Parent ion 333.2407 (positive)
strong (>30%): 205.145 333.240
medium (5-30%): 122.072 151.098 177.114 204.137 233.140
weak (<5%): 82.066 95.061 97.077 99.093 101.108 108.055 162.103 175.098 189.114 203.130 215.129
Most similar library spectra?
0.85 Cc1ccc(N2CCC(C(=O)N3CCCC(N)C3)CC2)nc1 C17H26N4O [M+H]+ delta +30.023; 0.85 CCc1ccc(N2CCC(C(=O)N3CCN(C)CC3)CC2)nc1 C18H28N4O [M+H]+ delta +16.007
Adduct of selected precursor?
[M+H]+
Candidate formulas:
C19H31F3O (+2.2 ppm), C17H28N6O (+2.9 ppm), C18H33FO4 (-8.6 ppm); 14 CHNOPSFCl formulas within 10 ppm
Formula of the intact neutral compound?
C17H28N6O
Assign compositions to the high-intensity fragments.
233.140 C12H17N4O+; 205.145 C11H17N4+; 203.130 C11H15N4+; 189.114 C10H13N4+; 177.114 C9H13N4+; 151.098 C7H11N4+; 122.072 C6H8N3+; 101.108 C5H13N2+
Identify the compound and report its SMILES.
CN1CCN(C(=O)C2CCN(c3ccnc(N(C)C)n3)CC2)CC1
Structure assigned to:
N,N-dimethyl-4-[4-(4-methylpiperazine-1-carbonyl)piperidin-1-yl]pyrimidin-2-amine
MS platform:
Bruker timsTOF Pro 2
CE:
stepped 20/40/60 eV
Collision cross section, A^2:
187.8
